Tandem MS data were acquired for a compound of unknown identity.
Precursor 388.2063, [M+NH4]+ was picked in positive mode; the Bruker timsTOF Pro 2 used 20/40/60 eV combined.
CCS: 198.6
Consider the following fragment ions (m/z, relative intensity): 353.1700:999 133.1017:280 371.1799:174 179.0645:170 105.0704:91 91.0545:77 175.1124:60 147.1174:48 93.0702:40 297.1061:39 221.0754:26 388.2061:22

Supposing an [M+NH4]+ ion, M works out to 388.2063 - 18.0338 = 370.1725 Da.
75 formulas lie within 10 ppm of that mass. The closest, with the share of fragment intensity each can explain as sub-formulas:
C18H27FN2O3S -0.5 ppm, 89%
C21H26N2O2S +2.6 ppm, 100%
C19H28FO4P +4.2 ppm, 100%
Explained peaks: C21H26N2O2S ties C19H28FO4P. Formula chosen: C21H26N2O2S (+2.6 ppm, RDBE 10).
Peak-by-peak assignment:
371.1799 C21H27N2O2S+, loss of ammonia from the adduct (H3N)
353.1700 C21H25N2OS+, loss of H5NO
179.0645 C9H11N2S+, loss of C12H19NO2
175.1124 C12H15O+, loss of C9H15N3OS
133.1017 C10H13+, loss of C11H17N3O2S
105.0704 C8H9+, loss of C13H21N3O2S
91.0545 C7H7+, loss of C14H23N3O2S
Product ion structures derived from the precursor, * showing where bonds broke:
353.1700 *C12CC3CC(C1)CC(CC(=O)Nc1sc4c(c1C#N)CCCC4)(C3)C2
179.0645 *Nc1sc2c(c1C#N)CCCC2
175.1124 *C(=O)CC12CC3CC(CC(*)(C3)C1)C2
133.1017 *C12CC3CC(C1)CC(*)(C3)C2
Everything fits N-(3-cyano-4,5,6,7-tetrahydro-1-benzothiophen-2-yl)-2-(3-hydroxyadamantan-1-yl)acetamide, C21H26N2O2S, SMILES N#Cc1c(NC(=O)CC23CC4CC(CC(O)(C4)C2)C3)sc2c1CCCC2.
Chiral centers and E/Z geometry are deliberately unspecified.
